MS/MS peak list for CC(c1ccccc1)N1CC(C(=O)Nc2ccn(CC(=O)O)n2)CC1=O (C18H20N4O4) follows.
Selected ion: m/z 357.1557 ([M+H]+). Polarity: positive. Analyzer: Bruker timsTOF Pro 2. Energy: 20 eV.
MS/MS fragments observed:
intense at m/z 253.093 224.067.
moderate at m/z 105.070 142.062.
faint at m/z 357.156.
